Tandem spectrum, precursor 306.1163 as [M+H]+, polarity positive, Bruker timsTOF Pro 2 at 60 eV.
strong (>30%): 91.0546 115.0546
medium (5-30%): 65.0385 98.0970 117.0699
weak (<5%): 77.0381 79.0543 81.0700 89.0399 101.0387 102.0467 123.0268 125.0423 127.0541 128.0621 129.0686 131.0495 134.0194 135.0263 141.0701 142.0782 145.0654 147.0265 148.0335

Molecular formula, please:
C16H19NO3S
Structure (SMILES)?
C=CCN(C(=O)C1Cc2cc(C)ccc2S1(=O)=O)C1CC1
Name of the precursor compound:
N-cyclopropyl-5-methyl-1,1-dioxo-N-(prop-2-en-1-yl)-2,3-dihydro-1lambda6-benzothiophene-2-carboxamide
